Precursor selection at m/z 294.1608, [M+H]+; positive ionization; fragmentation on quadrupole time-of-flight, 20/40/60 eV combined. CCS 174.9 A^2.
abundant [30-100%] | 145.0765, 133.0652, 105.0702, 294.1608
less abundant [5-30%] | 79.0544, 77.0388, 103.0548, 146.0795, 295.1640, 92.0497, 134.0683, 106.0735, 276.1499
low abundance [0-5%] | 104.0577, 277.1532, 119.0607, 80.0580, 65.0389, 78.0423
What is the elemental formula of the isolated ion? C18H20N3O+
Q: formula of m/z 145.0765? C9H9N2+
Can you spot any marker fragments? 77.0388 = phenyl
Give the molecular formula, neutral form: C18H19N3O
Degrees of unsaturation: 11
functional_groups: amide; benzene ring; imidazole
Identify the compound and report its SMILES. Cc1ccc(C)c(C(=O)NCCc2nc3ccccc3[nH]2)c1
Best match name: N-[2-(1H-1,3-benzodiazol-2-yl)ethyl]-2,5-dimethylbenzamide
